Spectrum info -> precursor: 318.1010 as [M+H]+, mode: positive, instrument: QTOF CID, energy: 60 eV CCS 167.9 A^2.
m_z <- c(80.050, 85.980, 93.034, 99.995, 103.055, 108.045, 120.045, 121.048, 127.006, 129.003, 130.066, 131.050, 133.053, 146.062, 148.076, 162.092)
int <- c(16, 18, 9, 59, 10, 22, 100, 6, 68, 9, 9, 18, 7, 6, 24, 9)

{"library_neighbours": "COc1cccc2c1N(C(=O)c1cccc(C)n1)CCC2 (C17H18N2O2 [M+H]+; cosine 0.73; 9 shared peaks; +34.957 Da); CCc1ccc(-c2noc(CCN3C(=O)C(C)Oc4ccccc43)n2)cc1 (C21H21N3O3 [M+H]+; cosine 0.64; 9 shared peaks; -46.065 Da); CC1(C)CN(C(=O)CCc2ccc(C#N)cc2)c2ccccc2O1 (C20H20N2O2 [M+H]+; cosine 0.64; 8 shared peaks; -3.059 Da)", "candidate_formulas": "C16H16ClN3O2 (+2.0 ppm), C15H16N3O3P (+2.5 ppm), C15H21Cl2NO2 (-3.8 ppm), C14H12F5N3 (-4.5 ppm); 55 CHNOPSFCl formulas within 10 ppm", "formula": "C16H16ClN3O2", "fragments": "148.076 C9H10NO+; 131.050 C9H7O+; 127.006 C5H4ClN2+; 120.045 C7H6NO+; 108.045 C6H6NO+; 103.055 C8H7+; 93.034 C6H5O+; 80.050 C5H6N+", "name": "4-(5-chloro-2-methylpyrimidine-4-carbonyl)-2,2-dimethyl-3,4-dihydro-2H-1,4-benzoxazine", "smiles": "c12ccccc1OC(C)(C)CN2C(=O)c1nc(C)ncc1Cl"}
